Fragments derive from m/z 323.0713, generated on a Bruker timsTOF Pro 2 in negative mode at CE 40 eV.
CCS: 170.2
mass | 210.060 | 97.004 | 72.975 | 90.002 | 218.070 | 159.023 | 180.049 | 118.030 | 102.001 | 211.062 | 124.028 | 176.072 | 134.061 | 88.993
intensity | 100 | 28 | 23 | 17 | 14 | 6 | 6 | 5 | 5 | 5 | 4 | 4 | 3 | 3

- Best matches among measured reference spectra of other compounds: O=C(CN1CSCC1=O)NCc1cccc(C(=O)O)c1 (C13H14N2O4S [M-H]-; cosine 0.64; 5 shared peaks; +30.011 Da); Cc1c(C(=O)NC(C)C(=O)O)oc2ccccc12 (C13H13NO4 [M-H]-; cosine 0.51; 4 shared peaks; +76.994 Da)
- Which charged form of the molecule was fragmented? [M-H]-
- Formula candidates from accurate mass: C20H14F2S (+0.5 ppm), C13H22FO2PS2 (+0.9 ppm), C14H16N2O5S (+1.8 ppm), C14H17ClN4OS (-8.0 ppm); 86 CHNOPSFCl formulas within 10 ppm
- Formula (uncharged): C14H16N2O5S
- State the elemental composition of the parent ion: C14H15N2O5S-
- Elucidated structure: COc1ccc(CNC(=O)CN2CSCC2=O)cc1C(=O)O
